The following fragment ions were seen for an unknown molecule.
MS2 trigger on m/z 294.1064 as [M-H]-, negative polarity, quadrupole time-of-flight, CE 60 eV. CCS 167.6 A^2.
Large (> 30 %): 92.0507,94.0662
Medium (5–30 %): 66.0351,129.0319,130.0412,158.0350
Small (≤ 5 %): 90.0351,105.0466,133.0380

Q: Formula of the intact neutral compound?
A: C14H15F2N3O2
Q: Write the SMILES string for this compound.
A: N#CC1(C(=O)Nc2cccc(OCC(F)F)n2)CCCC1
